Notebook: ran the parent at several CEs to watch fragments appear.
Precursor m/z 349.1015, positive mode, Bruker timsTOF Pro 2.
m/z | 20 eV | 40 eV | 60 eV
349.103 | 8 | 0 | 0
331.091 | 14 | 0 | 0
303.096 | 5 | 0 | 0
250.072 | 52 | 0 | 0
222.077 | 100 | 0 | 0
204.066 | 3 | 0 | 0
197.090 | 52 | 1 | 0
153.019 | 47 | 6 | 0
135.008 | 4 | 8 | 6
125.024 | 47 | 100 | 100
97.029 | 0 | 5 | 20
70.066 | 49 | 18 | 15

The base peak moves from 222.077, C11H12NO4+, at the lowest energy to 125.024, C6H5O3+, at the highest.
Precursor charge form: [M+H]+
Exercise: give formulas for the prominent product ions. 331.091 C14H14F3N2O4+; 250.072 C12H12NO5+; 222.077 C11H12NO4+; 197.090 C7H12F3N2O+; 125.024 C6H5O3+; 97.029 C5H5O2+; 70.066 C4H8N+
Best-fit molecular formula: C14H15F3N2O5
Structure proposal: O=C(O)Cc1occc1C(=O)N1CCCC1C(=O)NCC(F)(F)F
